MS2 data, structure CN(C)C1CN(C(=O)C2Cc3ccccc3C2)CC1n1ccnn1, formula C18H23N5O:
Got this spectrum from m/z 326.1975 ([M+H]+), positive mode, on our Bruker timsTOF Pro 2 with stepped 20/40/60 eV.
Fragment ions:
68.0501; 82 C4H6N+ | 70.0658; 35 C4H8N+ | 81.0453; 53 C4H5N2+ | 83.0609; 34 C4H7N2+ | 84.0814; 85 C5H10N+ | 87.0925; 33 C4H11N2+ | 91.0548; 166 C7H7+ | 95.0610; 32 C5H7N2+ | 108.0686; 52 C6H8N2+ | 109.0765; 72 C6H9N2+ | 113.1079; 443 C6H13N2+ | 115.0545; 367 C9H7+ | 117.0703; 1000 C9H9+ | 182.1408; 32 C8H16N5+ | 214.1231; 48 C14H16NO+ | 257.1655; 123 C16H21N2O+ | 283.1683; 277 | 298.1918; 36 | 326.1981; 394 C18H24N5O+
Ion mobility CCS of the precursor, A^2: 180.9
